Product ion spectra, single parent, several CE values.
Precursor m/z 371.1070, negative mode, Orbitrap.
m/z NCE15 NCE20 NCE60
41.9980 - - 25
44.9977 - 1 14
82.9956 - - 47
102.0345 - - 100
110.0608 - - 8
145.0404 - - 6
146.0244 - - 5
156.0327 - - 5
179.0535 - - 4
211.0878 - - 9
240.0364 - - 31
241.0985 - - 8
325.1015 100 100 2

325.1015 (C18H17N2O2S-) is most intense at low collision energy but is overtaken by 102.0345 (C7H4N-) at high collision energy.
Question: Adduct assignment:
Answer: [M+HCOO]-
Question: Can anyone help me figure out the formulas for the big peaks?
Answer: 325.1015 C18H17N2O2S-, 240.0364 C13H8N2OS-, 102.0345 C7H4N-, 82.9956 C4H3S-, 41.9980 CNO-
Question: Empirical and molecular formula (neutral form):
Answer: C18H18N2O2S
Question: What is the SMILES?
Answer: N#Cc1cccc(C(=O)NC(c2cccs2)C2CCOCC2)c1
